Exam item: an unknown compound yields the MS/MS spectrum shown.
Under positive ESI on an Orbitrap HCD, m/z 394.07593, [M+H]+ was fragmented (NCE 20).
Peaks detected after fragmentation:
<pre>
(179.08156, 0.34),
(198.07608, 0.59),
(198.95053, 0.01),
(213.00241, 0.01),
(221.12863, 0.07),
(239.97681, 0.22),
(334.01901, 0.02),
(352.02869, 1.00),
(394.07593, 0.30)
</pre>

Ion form [M+H]+; neutral M computed as 394.07593 - 1.0073 = 393.0687.
The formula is C17H20BrN3O3 (-0.4 ppm, RDBE 9).
My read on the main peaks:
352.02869 C14H15BrN3O3+, loss of propene (C3H6)
239.97681 C8H7BrN3O+, loss of C9H14O2
221.12863 C12H17N2O2+, loss of C5H4BrNO
179.08156 C9H11N2O2+, loss of C8H10BrNO
The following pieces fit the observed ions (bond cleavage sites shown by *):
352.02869 *N(C(=O)c1coc(C2CCOCC2)n1)c1ccc(Br)cn1
Formula C17H20BrN3O3 - structure CC(C)N(C(=O)c1coc(C2CCOCC2)n1)c1ccc(Br)cn1.
